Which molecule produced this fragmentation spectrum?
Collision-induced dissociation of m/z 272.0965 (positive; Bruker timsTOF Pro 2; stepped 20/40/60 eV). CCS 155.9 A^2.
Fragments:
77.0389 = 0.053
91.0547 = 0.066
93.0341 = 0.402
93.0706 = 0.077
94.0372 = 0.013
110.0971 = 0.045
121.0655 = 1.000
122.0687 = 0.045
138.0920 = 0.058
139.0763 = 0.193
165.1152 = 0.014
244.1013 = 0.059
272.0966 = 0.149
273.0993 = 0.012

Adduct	[M+H-H2O]+
Neutral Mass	289.0984
Formula	C12H19NO5S
Smiles	CC(C(=O)NC1C2CCC(C2)C1C(=O)O)S(C)(=O)=O
